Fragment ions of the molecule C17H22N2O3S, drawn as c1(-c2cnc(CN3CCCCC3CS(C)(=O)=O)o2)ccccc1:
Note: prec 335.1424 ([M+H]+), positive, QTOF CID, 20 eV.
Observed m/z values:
158.061	1.00 C10H8NO+
335.143	0.39 C17H23N2O3S+
190.091	0.19 C8H16NO2S+
103.055	0.05
Collision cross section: 178.9
